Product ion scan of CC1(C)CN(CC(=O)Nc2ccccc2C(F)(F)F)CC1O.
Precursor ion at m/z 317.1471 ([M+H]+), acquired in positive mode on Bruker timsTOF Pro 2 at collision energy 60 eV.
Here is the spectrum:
Product m/z,relative abundance
77.0390,6
79.0547,7
80.0499,5
81.0703,12
82.0656,18
94.0656,18
95.0733,16
98.0968,16
110.0969,41
127.0358,21
128.1074,100
154.0468,8
CCS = 172.0
